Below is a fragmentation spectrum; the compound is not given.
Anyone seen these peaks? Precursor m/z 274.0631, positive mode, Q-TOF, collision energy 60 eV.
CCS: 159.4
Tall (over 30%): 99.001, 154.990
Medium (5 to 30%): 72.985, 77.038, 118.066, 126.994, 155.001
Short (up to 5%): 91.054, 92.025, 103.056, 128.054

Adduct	[M+H]+
Neutral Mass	273.0557
Diagnostic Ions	91.054 = benzyl/tropylium; 77.038 = phenyl
Formula	C15H12ClNO2
Rdbe	10
Groups	amide; phenol; benzene ring; aryl chloride
Smiles	O=C(c1ccc(O)c(Cl)c1)N1CCc2ccccc21
